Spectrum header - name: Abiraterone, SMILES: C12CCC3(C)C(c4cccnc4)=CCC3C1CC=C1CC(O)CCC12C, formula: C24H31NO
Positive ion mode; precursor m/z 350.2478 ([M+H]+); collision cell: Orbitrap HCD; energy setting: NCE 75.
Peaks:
m/z	I
143.0730	0.15
156.0809	1.00
157.0887	0.40
158.0966	0.37
170.0966	0.34
196.1122	0.13
334.2169	0.24
350.2480	0.11
